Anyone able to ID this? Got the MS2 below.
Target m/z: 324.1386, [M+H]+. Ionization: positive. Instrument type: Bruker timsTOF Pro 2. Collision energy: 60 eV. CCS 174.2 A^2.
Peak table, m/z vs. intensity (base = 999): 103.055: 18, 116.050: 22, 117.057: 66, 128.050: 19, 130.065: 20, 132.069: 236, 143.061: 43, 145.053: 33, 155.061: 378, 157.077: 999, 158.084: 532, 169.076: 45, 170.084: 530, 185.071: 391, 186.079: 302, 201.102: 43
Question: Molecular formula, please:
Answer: C15H21N3O3S
Question: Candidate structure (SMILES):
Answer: CCCS(=O)(=O)NC(c1ccc(OC)cc1)c1nccn1C
Question: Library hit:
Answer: N-[(4-methoxyphenyl)(1-methyl-1H-imidazol-2-yl)methyl]propane-1-sulfonamide
